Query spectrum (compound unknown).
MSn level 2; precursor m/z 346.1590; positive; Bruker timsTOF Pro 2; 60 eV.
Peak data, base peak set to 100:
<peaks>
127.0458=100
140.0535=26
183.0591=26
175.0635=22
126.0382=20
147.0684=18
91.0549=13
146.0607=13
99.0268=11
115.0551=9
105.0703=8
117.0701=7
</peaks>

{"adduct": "[M+H]+", "formula": "C18H23N3O2S", "smiles": "COc1cccc2c1CCN(C(=O)NCCc1sc(C)nc1C)C2"}
